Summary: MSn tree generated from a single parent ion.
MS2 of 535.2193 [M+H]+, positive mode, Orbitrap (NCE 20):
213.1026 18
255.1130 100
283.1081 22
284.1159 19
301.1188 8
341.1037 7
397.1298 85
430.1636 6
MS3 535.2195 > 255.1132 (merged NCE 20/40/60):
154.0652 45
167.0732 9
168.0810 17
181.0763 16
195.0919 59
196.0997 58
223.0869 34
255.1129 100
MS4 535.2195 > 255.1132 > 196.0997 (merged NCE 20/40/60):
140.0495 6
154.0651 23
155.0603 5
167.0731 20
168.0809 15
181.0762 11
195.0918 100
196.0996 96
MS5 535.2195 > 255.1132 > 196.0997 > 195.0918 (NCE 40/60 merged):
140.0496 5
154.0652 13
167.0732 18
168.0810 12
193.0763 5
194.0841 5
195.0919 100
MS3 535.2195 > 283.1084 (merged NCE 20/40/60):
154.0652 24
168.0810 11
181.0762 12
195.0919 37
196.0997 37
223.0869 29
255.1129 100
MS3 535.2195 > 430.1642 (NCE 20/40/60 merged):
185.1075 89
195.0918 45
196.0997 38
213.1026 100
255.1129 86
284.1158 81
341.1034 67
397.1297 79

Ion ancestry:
C28H31N4O7+ -(C13H16N2O5)-> C15H15N2O2+ -(C2H3O2)-> C13H12N2+ -(H)-> C13H11N2+
C28H31N4O7+ -(C12H16N2O4)-> C16H15N2O3+
{"formula": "C28H30N4O7", "class": "Amino acids, peptides, and analogues", "smiles": "COC(=O)C(CC1(OC(=O)C(C)C)c2ccccc2N2C(=O)C(C)(C)N(O)C21)n1cnc2ccccc2c1=O"}
